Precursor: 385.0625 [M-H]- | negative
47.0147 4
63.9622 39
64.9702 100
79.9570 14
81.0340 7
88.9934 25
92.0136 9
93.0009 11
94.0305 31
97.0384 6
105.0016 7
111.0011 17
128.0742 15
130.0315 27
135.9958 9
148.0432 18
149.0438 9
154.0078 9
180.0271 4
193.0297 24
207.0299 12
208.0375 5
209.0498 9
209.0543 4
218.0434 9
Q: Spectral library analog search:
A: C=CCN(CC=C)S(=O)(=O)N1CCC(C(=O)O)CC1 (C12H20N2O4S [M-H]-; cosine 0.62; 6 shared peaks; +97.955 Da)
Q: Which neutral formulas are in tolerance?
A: C11H17Cl2F5N4O (-0.5 ppm), C16H19ClN2O5S (-1.4 ppm), C11H20Cl2F4N4S (-6.2 ppm), C13H7F5N8O (+9.0 ppm); 200 CHNOPSFCl formulas within 10 ppm
Q: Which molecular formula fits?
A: C16H19ClN2O5S
Q: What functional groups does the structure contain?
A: carboxylic acid, amide, sulfonamide, benzene ring, piperidine, aryl chloride
Q: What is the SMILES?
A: O=C(O)C1CCCN(S(=O)(=O)C2CN(C(=O)c3cccc(Cl)c3)C2)C1
Q: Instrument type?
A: Bruker timsTOF Pro 2
Q: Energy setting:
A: 60 eV
Q: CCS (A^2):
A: 186.7
